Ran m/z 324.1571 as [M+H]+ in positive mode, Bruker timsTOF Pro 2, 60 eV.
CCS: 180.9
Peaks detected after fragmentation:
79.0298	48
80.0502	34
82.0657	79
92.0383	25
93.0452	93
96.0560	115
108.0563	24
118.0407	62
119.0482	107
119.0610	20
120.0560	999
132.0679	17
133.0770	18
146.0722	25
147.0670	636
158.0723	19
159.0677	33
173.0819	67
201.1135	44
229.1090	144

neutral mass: 323.1495
fragments: 229.1090 C12H13N4O+; 147.0670 C7H7N4+; 120.0560 C6H6N3+
formula: C16H17N7O
groups: amide; aniline nitrogen; piperidine; imidazole; pyrimidine
smiles: O=C(Nc1ncccn1)C1CCN(c2ccc3nccn3n2)CC1
